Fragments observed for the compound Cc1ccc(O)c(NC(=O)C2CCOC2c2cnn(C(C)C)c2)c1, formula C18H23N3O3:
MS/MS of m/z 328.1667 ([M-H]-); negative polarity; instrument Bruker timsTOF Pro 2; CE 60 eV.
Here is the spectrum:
- +++ (>30%): 121.0533 122.0616 148.0400
- + (<5%): 107.0613 120.0466 132.0454
CCS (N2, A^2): 193.7
